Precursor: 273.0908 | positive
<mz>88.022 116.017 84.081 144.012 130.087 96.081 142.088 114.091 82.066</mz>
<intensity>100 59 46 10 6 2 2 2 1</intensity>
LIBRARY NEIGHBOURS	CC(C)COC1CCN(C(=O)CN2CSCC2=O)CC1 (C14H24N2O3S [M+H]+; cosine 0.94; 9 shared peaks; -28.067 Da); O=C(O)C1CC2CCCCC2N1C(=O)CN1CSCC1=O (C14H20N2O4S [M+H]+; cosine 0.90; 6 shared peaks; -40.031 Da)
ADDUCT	[M+H]+
NEUTRAL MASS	272.0831
FORMULA	C11H16N2O4S
FRAGMENTS	116.017 C4H6NOS+, 88.022 C3H6NS+, 84.081 C5H10N+
SMILES	CC1(C(=O)O)CCCN1C(=O)CN1CSCC1=O
INSTRUMENT	Bruker timsTOF Pro 2
COLLISION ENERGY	40 eV
CCS	156.9
